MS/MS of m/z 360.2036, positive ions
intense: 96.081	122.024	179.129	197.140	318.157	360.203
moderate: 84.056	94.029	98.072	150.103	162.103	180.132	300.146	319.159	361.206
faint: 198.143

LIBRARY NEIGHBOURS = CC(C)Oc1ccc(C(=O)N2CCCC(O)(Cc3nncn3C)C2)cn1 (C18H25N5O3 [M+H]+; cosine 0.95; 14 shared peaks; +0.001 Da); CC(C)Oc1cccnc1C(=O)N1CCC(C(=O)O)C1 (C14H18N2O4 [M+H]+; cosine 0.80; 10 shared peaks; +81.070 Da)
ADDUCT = [M+H]+
CANDIDATE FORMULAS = C18H25N5O3 (+1.6 ppm), C14H31ClFN3O4 (-6.7 ppm), C16H32F3NS2 (+9.7 ppm); 40 CHNOPSFCl formulas within 10 ppm
FORMULA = C18H25N5O3
FRAGMENTS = 318.157 C15H20N5O3+, 197.140 C9H17N4O+, 179.129 C9H15N4+, 122.024 C6H4NO2+, 96.081 C6H10N+
NEUTRAL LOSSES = C3H6 (propene) to 318.157
SMILES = CC(C)Oc1ncccc1C(=O)N1CCCC(O)(Cc2nncn2C)C1
INSTRUMENT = Bruker timsTOF Pro 2
COLLISION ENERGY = stepped 20/40/60 eV
CCS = 182.0
